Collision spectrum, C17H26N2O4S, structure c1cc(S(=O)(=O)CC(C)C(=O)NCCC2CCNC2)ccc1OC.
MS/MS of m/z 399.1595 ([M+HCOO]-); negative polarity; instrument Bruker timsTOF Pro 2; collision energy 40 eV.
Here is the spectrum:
strong (>30%): 171.011
medium (5-30%): 107.049 155.989
weak (<5%): 108.052 108.021
Collision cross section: 187.6
